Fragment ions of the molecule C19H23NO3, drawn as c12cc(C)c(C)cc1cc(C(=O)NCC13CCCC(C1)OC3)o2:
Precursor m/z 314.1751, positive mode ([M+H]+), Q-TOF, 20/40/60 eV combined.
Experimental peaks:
strong (>30%): 173.061 314.176
medium (5-30%): 79.054 91.054 107.086 115.055 117.070 190.087 202.087 296.166
